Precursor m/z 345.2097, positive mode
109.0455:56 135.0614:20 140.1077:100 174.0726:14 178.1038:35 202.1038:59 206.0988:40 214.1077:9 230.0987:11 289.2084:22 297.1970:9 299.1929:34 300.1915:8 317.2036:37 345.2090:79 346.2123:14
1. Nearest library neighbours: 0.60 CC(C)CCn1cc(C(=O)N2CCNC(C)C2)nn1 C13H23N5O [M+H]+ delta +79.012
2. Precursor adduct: [M+H]+
3. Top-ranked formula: C19H25FN4O
4. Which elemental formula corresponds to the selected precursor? C19H26FN4O+
5. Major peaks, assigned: 206.0988 C12H13FNO+; 178.1038 C11H13FN+; 109.0455 C7H6F+
6. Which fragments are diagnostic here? 109.0455 = fluorobenzyl
7. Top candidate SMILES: CC(C)CCn1cc(C(=O)N2CCCC2Cc2ccc(F)cc2)nn1
8. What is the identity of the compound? 4-{2-[(4-fluorophenyl)methyl]pyrrolidine-1-carbonyl}-1-(3-methylbutyl)-1H-1,2,3-triazole
9. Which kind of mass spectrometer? Bruker timsTOF Pro 2
10. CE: 20/40/60 eV combined
11. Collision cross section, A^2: 182.7
